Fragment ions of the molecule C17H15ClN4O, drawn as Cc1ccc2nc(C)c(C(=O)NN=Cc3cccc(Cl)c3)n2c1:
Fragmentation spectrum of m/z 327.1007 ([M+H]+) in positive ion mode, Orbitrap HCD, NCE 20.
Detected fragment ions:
pic 147.0914 intensité 0.15 (C9H11N2+)
pic 188.0817 intensité 0.03 (C10H10N3O+)
pic 190.0973 intensité 0.04 (C10H12N3O+)
pic 327.1005 intensité 1.00 (C17H16ClN4O+)
